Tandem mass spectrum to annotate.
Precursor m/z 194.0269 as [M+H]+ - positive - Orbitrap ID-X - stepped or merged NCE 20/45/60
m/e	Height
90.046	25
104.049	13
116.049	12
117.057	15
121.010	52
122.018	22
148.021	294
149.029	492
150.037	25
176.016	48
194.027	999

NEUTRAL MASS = 193.0197
PRECURSOR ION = C9H8NO2S+
FRAGMENTS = 176.016 C9H6NOS+; 149.029 C8H7NS+; 148.021 C8H6NS+
NEUTRAL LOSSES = H2O (water) to 176.016, CH2O2 (formic acid (or H2O + CO)) to 148.021
FORMULA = C9H7NO2S
RDBE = 7
GROUPS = carboxylic acid, benzene ring, thiazole
SMILES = O=C(O)Cc1ccc2ncsc2c1
